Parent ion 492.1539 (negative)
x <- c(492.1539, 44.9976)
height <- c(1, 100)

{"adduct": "[M+HCOO]-", "neutral_mass": "447.1552", "formula": "C18H24F3N5O3S", "groups": "amide, sulfonamide, piperidine, pyrrolidine, pyrimidine, trifluoromethyl", "smiles": "O=C(C1CCN(S(C)(=O)=O)CC1)N1CC2CN(c3nccc(C(F)(F)F)n3)CC2C1", "instrument": "Orbitrap ID-X", "collision_energy": "merged NCE 15/20/60"}
